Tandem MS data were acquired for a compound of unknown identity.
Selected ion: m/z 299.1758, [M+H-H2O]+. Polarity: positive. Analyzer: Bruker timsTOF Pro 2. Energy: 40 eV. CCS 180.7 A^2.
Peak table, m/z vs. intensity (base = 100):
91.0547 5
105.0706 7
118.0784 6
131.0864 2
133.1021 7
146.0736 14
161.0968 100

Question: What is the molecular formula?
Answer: C18H24N2O3
Question: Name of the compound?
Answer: 2-[(4-tert-butylphenyl)formamido]-N-(1-hydroxypent-4-yn-2-yl)acetamide
Question: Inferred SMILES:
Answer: C#CCC(CO)NC(=O)CNC(=O)c1ccc(C(C)(C)C)cc1
